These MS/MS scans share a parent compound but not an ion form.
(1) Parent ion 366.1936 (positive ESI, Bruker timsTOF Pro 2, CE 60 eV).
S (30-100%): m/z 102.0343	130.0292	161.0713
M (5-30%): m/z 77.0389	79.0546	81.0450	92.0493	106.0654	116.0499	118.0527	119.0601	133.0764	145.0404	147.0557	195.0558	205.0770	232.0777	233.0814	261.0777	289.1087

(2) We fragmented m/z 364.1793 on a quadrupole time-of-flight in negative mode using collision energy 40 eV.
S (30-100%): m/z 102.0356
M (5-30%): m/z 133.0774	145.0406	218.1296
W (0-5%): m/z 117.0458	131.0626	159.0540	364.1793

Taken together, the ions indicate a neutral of 365.1863 from 366.1936 as [M+H]+; 365.1866 from 364.1793 as [M-H]-.
So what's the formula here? C20H23N5O2. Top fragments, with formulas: from the [M-H]- precursor, 218.1296 C12H16N3O-, 145.0406 C8H5N2O-, 133.0774 C8H9N2-, 102.0356 C7H4N-. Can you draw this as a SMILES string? CC(C)NC(=O)c1cnn2c1CC(CNC(=O)c1ccc(C#N)cc1)CC2.
